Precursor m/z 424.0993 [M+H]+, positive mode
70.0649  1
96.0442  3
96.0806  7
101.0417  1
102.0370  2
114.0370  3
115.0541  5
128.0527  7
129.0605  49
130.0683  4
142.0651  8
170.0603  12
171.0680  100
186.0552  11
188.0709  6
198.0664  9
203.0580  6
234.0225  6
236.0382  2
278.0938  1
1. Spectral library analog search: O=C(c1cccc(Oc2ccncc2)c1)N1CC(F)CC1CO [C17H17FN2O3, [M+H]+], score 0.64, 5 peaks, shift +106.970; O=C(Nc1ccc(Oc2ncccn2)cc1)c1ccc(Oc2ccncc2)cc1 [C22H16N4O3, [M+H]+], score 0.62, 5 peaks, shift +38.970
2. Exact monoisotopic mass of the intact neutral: 423.0923
3. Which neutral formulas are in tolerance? C18H21N3O5S2 (-0.6 ppm), C13H24F2NO8PS (-1.9 ppm), C14H20ClF5N3O2P (+4.4 ppm); 113 CHNOPSFCl formulas within 5 ppm
4. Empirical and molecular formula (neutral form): C18H21N3O5S2
5. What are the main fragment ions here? 170.0603 C11H8NO+; 142.0651 C10H8N+; 129.0605 C6H11NS+
6. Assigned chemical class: Ethers
7. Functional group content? amide, sulfonamide, thioether, benzene ring, pyridine
8. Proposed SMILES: C1(C(=O)NO)N(S(=O)(=O)c2ccc(Oc3ccncc3)cc2)CCSC1(C)C
9. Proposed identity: Prinomastat
10. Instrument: Orbitrap ID-X
11. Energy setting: NCE 60
